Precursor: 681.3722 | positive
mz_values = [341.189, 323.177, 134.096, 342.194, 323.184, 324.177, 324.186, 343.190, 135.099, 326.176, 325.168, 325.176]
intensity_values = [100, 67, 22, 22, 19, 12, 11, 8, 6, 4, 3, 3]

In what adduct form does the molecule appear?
[2M+H]+
Determine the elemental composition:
C17H28N2O3S
Which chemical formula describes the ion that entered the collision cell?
C34H57N4O6S2+
For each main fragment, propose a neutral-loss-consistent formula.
341.189 C17H29N2O3S+, 323.177 C17H27N2O2S+, 134.096 C9H12N+
Proposed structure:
CC(NCc1ccc(S(=O)(=O)N(C)C)cc1)C1(O)CCCCC1
Instrument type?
Bruker timsTOF Pro 2
Collision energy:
20/40/60 eV combined
CCS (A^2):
249.3
